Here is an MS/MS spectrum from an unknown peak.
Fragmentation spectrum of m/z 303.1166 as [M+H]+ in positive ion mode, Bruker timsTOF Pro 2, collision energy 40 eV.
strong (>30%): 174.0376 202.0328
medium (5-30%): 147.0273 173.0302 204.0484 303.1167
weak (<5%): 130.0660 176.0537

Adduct [M+H]+ -> M = 303.1166 - 1.0073 = 302.1093 Da
Elemental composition C16H18N2O2S (+1.4 ppm, RDBE 9), picked from 49 formulas within 10 ppm.
Top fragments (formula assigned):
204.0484 C11H10NOS+, loss of C5H9NO
202.0328 C11H8NOS+, loss of C5H11NO
174.0376 C10H8NS+, loss of C6H11NO2
173.0302 C10H7NS+, loss of C6H12NO2
The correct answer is 3-methyl-1-[2-methyl-6-(thiophen-3-yl)pyridine-3-carbonyl]pyrrolidin-3-ol, C16H18N2O2S, SMILES Cc1nc(-c2ccsc2)ccc1C(=O)N1CCC(C)(O)C1.
